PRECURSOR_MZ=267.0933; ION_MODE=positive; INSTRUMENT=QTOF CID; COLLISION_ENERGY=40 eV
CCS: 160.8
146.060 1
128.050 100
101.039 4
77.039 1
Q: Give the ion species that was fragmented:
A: [M+H]+
Q: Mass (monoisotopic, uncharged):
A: 266.0855
Q: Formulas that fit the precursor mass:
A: C16H11FN2O (+1.8 ppm), C8H15FN4O3S (+4.3 ppm), C11H17F2O3P (-8.7 ppm); 26 CHNOPSFCl formulas within 10 ppm
Q: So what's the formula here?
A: C16H11FN2O
Q: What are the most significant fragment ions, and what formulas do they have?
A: 128.050 C9H6N+
Q: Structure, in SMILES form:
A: Fc1ccc(NC(=O)c2nccc3ccccc23)cc1
